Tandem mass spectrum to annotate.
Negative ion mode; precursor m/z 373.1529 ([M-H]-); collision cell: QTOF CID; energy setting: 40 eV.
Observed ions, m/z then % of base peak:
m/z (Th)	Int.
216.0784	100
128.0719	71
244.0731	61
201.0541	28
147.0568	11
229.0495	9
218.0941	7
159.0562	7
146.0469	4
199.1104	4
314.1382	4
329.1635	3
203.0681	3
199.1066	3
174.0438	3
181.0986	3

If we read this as [M-H]-, the neutral should be 373.1529 + 1.0073 = 374.1602 Da.
Formula: C18H22N4O5, +3.1 ppm, RDBE 10 (one of 89 candidates at 10 ppm).
Formulas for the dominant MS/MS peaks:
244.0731 C12H10N3O3-, loss of C6H11NO2
218.0941 C11H12N3O2-, loss of C7H9NO3
216.0784 C11H10N3O2-, loss of C7H11NO3
199.1104 C9H15N2O3-, loss of C9H6N2O2
159.0562 C9H7N2O-, loss of C9H14N2O4
147.0568 C8H7N2O-, loss of C10H14N2O4
128.0719 C6H10NO2-, loss of C12H11N3O3
Fragment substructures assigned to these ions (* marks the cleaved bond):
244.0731 *C(=O)CN(C)C(=O)c1ccc2[nH]c(=O)n(C)c2c1
218.0941 *CN(C)C(=O)c1ccc2[nH]c(=O)n(C)c2c1
216.0784 *CN(C)C(=O)c1ccc2[nH]c(=O)n(C)c2c1
199.1104 *N(C)CC(=O)N1CCC(C(=O)O)CC1
The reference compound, CN(CC(=O)N1CCC(C(=O)O)CC1)C(=O)c1ccc2[nH]c(=O)n(C)c2c1, has the formula C18H22N4O5.
